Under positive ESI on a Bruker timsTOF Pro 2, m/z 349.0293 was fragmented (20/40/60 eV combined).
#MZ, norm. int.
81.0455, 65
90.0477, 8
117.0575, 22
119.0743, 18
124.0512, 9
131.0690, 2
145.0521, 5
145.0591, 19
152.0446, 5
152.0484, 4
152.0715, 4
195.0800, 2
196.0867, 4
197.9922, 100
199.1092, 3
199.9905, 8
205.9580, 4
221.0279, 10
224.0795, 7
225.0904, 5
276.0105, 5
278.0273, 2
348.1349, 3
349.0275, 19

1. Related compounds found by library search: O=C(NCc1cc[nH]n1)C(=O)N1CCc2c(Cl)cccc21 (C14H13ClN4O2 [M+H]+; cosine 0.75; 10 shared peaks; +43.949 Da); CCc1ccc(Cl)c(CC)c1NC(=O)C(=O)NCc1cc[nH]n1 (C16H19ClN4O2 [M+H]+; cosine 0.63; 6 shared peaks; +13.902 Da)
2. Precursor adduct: [M+H]+
3. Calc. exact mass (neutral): 348.0222
4. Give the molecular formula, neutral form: C14H13BrN4O2
5. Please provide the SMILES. O=C(NCc1cc[nH]n1)C(=O)N1CCc2ccc(Br)cc21
